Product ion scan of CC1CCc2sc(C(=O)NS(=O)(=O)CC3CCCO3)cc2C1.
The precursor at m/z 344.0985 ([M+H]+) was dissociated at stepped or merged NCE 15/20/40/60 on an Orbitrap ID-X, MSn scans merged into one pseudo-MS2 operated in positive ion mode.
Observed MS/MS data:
|Ion m/z|Intensity|Annotation|
|-----|-----|-----|
|65.0385|52|C5H5+|
|79.0542|67||
|91.0542|102||
|109.0106|68|C6H5S+|
|115.0542|54||
|117.0698|82||
|137.0055|71|C7H5OS+|
|179.0526|1000|C10H11OS+|
